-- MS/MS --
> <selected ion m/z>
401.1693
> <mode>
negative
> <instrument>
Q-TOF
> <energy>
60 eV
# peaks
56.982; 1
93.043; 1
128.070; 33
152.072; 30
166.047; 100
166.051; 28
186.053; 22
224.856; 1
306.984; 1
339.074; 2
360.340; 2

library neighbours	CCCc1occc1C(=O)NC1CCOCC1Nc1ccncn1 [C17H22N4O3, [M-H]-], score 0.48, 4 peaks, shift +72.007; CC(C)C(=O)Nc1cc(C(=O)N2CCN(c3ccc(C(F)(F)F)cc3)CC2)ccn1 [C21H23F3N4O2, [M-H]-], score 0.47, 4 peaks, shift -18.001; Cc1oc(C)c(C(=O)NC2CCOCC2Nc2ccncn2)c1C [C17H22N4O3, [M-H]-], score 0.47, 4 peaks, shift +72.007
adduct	[M+HCOO]-
formula	C18H23F3N2O2
smiles	O=C(NC1CCN(Cc2ccc(C(F)(F)F)cc2)C1)C1CCOCC1
name	N-(1-{[4-(trifluoromethyl)phenyl]methyl}pyrrolidin-3-yl)oxane-4-carboxamide
